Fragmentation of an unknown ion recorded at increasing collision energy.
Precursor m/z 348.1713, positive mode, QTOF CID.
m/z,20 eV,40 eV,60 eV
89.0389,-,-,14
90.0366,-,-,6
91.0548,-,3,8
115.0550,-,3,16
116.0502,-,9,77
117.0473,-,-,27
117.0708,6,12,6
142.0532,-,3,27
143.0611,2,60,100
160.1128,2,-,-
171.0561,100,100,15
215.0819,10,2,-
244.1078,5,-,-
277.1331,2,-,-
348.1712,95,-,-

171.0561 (C10H7N2O+) rules the low-energy spectrum, and 143.0611 (C9H7N2+) rules the high-energy one.
{"adduct": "[M+H]+", "formula": "C21H21N3O2", "smiles": "O=C(c1cccc(-n2cccn2)c1)N1CCOC(Cc2ccccc2)C1"}
